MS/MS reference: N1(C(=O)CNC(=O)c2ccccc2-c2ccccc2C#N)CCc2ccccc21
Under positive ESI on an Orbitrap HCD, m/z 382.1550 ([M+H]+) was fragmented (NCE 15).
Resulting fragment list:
moderate at m/z 235.0870 [C15H11N2O+], 206.0604 [C14H8NO+].
intense at m/z 263.0819 [C16H11N2O2+], 120.0807 [C8H10N+].
